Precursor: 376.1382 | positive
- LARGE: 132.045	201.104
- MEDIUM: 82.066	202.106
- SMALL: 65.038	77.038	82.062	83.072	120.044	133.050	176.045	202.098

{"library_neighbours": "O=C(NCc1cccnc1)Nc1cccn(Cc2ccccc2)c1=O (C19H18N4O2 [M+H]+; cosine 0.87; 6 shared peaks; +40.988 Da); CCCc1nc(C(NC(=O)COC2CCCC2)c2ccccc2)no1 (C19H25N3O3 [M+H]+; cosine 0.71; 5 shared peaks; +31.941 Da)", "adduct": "[M+Na]+", "formula": "C18H19N5O3", "precursor_ion": "C18H19N5NaO3+", "fragments": "201.104 C12H13N2O+, 176.045 C8H6N3O2+, 132.045 C8H6NO+, 120.044 C7H6NO+, 82.066 C5H8N+", "rdbe": "12", "smiles": "O=C(NC1CC1)c1noc(C2CCCN2Cc2nc3ccccc3o2)n1", "instrument": "Bruker timsTOF Pro 2", "collision_energy": "40 eV", "ccs": "189.2"}
